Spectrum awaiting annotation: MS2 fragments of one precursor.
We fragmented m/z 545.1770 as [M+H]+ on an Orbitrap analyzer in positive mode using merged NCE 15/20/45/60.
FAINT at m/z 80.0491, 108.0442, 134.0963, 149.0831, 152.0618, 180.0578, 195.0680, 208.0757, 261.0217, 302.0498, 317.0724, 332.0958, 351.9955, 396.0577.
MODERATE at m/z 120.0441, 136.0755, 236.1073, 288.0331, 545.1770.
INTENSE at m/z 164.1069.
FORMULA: C27H33N2O6S2+
SMILES: CCN(CC)c1ccc(C(=C2C=CC(=[N+](CC)CC)C=C2)c2cc(S(=O)(=O)O)ccc2S(=O)(=O)O)cc1
NAME: 4-{[4-(Diethylamino)phenyl](2,5-disulfophenyl)methylidene}-N,N-diethylcyclohexa-2,5-dien-1-iminium
